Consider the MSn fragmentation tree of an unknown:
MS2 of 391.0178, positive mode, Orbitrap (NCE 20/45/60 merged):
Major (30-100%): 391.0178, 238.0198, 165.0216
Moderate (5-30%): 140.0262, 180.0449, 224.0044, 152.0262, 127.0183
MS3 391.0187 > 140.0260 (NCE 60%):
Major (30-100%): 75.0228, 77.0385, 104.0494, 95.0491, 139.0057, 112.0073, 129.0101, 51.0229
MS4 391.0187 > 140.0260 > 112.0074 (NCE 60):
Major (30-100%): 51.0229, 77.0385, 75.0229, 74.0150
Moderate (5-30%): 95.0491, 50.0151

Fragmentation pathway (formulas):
C17H13Cl2N4OS+ -(C10H6ClN3OS)-> C7H7ClN+ -(CH2N)-> C6H5Cl+
Adduct	[M+H]+
Formula	C17H12Cl2N4OS
Smiles	C1=C2N(CC(=O)N1c1ccc(Cl)cc1)NC(=S)N2c1ccc(Cl)cc1
